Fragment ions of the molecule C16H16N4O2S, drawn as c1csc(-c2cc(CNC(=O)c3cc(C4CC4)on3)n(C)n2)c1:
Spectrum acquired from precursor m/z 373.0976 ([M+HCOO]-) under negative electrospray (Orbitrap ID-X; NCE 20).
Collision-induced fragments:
- Major (over 30%): 108.0448, 44.9976, 327.0897
